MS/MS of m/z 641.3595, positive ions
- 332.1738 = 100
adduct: [2M+Na]+
neutral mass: 309.1841
formula: C19H23N3O
fragments: 332.1738 C19H23N3NaO+
instrument: Bruker timsTOF Pro 2
collision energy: 20 eV
ccs: 254.4
